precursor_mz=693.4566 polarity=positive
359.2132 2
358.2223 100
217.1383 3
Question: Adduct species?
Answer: [2M+Na]+
Question: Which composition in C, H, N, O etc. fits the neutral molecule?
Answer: C17H29N5O2
Question: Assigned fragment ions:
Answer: 358.2223 C17H29N5NaO2+
Question: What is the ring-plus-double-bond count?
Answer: 6
Question: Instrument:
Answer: Bruker timsTOF Pro 2
Question: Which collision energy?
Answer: 20/40/60 eV combined
